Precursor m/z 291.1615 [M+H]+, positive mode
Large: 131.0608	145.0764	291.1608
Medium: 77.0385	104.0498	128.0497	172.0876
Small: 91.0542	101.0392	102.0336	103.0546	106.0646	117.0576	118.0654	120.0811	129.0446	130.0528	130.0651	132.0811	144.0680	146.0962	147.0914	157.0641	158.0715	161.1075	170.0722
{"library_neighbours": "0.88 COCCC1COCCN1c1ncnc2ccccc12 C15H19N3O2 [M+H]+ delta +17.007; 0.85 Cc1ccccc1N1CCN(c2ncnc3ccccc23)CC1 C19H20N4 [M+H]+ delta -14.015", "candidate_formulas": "C18H18N4 (+3.7 ppm), C10H22N6O2S (+6.0 ppm), C15H22N4S (-7.9 ppm), C9H21F3N4O3 (-8.1 ppm); 19 CHNOPSFCl formulas within 10 ppm", "formula": "C18H18N4", "fragments": "172.0876 C10H10N3+; 145.0764 C9H9N2+; 131.0608 C8H7N2+; 128.0497 C9H6N+; 77.0385 C6H5+", "diagnostic_ions": "77.0385 = phenyl", "groups": "aniline nitrogen; benzene ring; piperazine; pyrimidine", "smiles": "N1(c2ccccc2)CCN(c2ncnc3ccccc23)CC1", "instrument": "Bruker timsTOF Pro 2", "collision_energy": "stepped 20/40/60 eV", "ccs": "170.9"}
